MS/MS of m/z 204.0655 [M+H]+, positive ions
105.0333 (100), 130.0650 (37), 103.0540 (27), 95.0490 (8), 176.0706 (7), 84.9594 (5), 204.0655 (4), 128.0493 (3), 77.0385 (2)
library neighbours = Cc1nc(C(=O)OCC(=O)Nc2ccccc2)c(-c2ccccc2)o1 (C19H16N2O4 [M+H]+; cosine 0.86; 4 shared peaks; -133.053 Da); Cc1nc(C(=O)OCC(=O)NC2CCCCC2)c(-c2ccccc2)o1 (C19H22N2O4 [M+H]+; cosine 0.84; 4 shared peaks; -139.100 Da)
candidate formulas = C11H9NO3 (-0.1 ppm), C6H12F3NOS (-4.7 ppm), C5H10N5O2P (+5.0 ppm); 5 CHNOPSFCl formulas within 5 ppm
formula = C11H9NO3
neutral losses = CO (carbon monoxide) to 176.0706
smiles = Cc1nc(C(=O)O)c(-c2ccccc2)o1
instrument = Orbitrap ID-X
collision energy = 45% (normalized)
